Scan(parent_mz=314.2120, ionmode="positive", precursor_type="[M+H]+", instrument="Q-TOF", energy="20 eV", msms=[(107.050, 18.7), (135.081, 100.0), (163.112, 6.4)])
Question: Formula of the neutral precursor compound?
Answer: C20H27NO2
Question: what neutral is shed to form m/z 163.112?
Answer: C9H13NO
Question: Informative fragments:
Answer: 107.050 = hydroxybenzyl
Question: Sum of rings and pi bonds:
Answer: 8
Question: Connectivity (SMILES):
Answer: CCOc1ccc(CNC(C)c2cccc(OC(C)C)c2)cc1
